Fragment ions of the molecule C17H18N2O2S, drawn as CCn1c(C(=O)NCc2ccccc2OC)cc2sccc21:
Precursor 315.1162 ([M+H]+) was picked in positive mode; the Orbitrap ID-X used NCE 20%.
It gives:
- major: 121.0647 [C8H9O+] 178.0323 [C9H8NOS+]
- moderate: 207.0590 [C10H11N2OS+]
- minor: 152.0528 [C8H10NS+] 164.0529 315.1140
